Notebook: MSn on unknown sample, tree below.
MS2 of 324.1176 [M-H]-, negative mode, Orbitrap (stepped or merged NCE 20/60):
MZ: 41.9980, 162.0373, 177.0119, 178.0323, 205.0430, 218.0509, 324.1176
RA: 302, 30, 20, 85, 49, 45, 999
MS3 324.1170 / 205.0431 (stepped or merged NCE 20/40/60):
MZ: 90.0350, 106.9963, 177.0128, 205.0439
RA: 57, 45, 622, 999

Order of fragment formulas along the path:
C18H18N3OS-, minus C8H9N gives C10H9N2OS-
- Formula: C18H19N3OS
- Which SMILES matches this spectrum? c1cc(C)ccc1NCc1nc2sc3c(c2c(=O)[nH]1)CCCC3
